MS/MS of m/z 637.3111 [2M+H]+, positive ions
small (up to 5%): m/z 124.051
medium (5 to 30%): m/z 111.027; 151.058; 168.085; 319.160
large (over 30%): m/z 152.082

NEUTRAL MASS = 318.1514
FORMULA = C16H22N4OS
FRAGMENTS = 319.160 C16H23N4OS+, 168.085 C9H14NS+, 152.082 C7H10N3O+, 151.058 C9H11S+, 111.027 C6H7S+
GROUPS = urea; thiophene; pyrazole
NAME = 4-ethyl-N-(3-ethyl-1-methyl-1H-pyrazol-4-yl)-4H,5H,6H,7H-thieno[3,2-c]pyridine-5-carboxamide
SMILES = CCc1nn(C)cc1NC(=O)N1CCc2sccc2C1CC
INSTRUMENT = Bruker timsTOF Pro 2
COLLISION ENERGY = 60 eV
CCS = 258.2
